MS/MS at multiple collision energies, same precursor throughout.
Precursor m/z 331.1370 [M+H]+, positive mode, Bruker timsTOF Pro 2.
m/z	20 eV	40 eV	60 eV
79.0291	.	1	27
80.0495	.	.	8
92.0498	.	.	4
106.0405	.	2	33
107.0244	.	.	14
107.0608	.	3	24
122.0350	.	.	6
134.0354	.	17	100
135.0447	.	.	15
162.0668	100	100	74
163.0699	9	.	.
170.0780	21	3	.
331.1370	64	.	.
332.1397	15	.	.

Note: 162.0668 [C8H8N3O+] is the top peak at low CE, replaced by 134.0354 [C6H4N3O+] once the energy is high.
Formula	C17H16F2N4O
Smiles	C(=O)(Nc1cnc(C2CC2)nc1)N1CCc2c(F)ccc(F)c2C1
